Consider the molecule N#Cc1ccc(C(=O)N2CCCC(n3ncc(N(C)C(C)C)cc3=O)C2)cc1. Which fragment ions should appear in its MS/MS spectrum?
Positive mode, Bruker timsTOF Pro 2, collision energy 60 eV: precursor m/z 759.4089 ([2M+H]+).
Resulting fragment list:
**SMALL** 297.1334
**MEDIUM** 213.1036 [C13H13N2O+] 168.1141 [C8H14N3O+]
**LARGE** 380.2100 [C21H26N5O2+]
